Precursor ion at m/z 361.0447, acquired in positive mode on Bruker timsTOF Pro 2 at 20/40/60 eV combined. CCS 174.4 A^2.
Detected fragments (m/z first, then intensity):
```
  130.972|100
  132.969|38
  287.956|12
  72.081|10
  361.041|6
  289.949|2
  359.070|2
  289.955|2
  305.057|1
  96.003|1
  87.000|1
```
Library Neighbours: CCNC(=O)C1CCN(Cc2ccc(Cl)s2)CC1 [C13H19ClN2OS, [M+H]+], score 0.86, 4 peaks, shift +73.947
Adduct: [M+H]+
Formula: C14H17ClN2O3S2
Smiles: CCN(CC)S(=O)(=O)c1ccc(=O)n(Cc2ccc(Cl)s2)c1
